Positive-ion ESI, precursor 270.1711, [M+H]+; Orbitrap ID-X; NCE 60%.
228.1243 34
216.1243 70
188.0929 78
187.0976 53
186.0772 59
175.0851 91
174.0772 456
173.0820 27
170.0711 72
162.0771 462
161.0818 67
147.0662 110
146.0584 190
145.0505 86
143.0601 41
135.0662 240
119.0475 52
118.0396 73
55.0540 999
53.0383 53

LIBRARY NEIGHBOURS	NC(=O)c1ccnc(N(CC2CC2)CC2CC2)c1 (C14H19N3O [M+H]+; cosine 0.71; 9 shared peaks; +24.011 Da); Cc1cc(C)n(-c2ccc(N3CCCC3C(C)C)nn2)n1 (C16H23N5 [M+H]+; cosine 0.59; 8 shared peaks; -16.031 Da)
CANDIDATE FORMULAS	C11H24FNO5 (-0.1 ppm), C15H19N5 (-0.8 ppm), C12H25F2NOS (+4.9 ppm); 5 CHNOPSFCl formulas within 5 ppm
FORMULA	C15H19N5
SMILES	Nc1ccc2c(N(CC3CC3)CC3CC3)ncnc2n1
